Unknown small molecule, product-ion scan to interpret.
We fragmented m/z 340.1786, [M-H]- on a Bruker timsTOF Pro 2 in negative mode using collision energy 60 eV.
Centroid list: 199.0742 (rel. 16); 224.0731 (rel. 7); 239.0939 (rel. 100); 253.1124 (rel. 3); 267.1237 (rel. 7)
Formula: C18H23N5O2
Smiles: CCc1cc(=O)[nH]c(-c2ccc(N3CCCC3C(=O)N(C)C)nc2)n1
